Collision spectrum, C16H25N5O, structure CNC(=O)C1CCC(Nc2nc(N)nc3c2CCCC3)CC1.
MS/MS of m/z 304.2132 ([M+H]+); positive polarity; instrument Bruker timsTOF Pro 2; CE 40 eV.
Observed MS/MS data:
pic 83.0862 intensité 42 "C6H11+" | pic 137.0828 intensité 52 "C6H9N4+" |
pic 140.1075 intensité 93 "C8H14NO+" | pic 148.0874 intensité 72 "C8H10N3+" |
pic 165.1140 intensité 999 "C8H13N4+" | pic 273.1711 intensité 36 "C15H21N4O+" |
pic 304.2139 intensité 148 "C16H26N5O+"
